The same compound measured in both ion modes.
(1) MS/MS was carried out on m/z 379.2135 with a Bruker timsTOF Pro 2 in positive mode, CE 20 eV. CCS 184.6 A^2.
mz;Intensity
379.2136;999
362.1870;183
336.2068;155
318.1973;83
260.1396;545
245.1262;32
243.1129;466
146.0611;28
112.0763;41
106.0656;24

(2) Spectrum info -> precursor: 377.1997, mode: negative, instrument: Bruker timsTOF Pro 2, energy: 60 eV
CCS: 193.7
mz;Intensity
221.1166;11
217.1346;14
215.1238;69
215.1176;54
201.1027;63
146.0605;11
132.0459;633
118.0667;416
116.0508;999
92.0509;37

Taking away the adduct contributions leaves 378.2062 from 379.2135 as [M+H]+, 378.2070 from 377.1997 as [M-H]-.
FORMULA: C22H26N4O2
FRAGMENTS: from the [M-H]- precursor, 215.1176 C13H15N2O-, 201.1027 C12H13N2O-, 132.0459 C8H6NO-, 118.0667 C8H8N-, 116.0508 C8H6N-
SMILES: NC(=O)N1CCC(C(=O)Nc2ccccc2CN2CCc3ccccc32)CC1
NAME: N4-{2-[(2,3-dihydro-1H-indol-1-yl)methyl]phenyl}piperidine-1,4-dicarboxamide
